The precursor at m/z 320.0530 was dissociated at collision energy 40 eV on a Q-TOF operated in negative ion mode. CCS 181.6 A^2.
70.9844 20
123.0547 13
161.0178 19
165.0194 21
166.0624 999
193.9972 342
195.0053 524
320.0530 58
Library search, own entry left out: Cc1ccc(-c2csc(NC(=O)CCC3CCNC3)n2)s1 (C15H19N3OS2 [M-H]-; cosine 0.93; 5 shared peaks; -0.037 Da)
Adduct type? [M-H]-
Molecular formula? C14H15N3O2S2
Fragment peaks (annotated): 195.0053 C8H7N2S2-, 193.9972 C8H6N2S2-
Any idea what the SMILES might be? c1(NC(=O)CN2CCCC2=O)nc(-c2ccc(C)s2)cs1
